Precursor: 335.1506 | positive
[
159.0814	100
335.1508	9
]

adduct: [M+H]+
formula: C19H18N4O2
precursor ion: C19H19N4O2+
rdbe: 13
groups: amide, benzene ring, pyridine
smiles: O=C(NCc1nc(-c2ccccn2)no1)c1ccc2c(c1)CCCC2
instrument: Bruker timsTOF Pro 2
collision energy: 20 eV
ccs: 191.7
